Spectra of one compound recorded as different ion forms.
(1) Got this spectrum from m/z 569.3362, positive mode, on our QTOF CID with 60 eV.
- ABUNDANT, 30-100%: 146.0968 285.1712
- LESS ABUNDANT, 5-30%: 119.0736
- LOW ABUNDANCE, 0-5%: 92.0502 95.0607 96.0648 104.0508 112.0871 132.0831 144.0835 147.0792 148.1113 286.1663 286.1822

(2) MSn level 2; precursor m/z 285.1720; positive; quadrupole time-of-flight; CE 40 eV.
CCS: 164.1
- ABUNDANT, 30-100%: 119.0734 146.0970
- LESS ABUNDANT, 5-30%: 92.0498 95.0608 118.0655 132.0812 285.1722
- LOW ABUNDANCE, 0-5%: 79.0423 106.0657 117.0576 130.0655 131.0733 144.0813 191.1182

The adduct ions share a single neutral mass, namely 284.1645 from 569.3362 as [2M+H]+; 284.1647 from 285.1720 as [M+H]+.
Q: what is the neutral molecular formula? C16H20N4O. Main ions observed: from the [M+H]+ precursor, 146.0970 C10H12N+; 119.0734 C8H9N+; 118.0655 C8H8N+; 95.0608 C5H7N2+; 92.0498 C6H6N+. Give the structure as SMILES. O=C(NCCc1cn[nH]c1)C1(c2cccnc2)CCCC1. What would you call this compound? N-[2-(1H-pyrazol-4-yl)ethyl]-1-(pyridin-3-yl)cyclopentane-1-carboxamide.
